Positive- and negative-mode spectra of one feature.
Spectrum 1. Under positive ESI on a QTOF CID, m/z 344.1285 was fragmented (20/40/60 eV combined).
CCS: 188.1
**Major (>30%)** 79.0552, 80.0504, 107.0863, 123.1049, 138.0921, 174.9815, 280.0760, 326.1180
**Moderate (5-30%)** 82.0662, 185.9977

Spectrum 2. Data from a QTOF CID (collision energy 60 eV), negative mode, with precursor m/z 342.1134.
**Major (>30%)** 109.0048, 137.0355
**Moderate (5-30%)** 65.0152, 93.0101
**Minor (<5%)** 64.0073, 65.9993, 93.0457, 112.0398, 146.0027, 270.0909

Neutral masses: 343.1212 from 344.1285 as [M+H]+, 343.1207 from 342.1134 as [M-H]-.
1. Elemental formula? C14H21N3O5S
2. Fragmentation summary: from the [M-H]- precursor, 137.0355 C6H5N2O2-; 109.0048 C4HN2O2-; 93.0101 C4HN2O-; 65.0152 C3HN2-
3. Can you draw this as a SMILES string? O=S(=O)(c1[nH]ncc1C(=O)OCC)N1CCC2CCC(O)C1C2
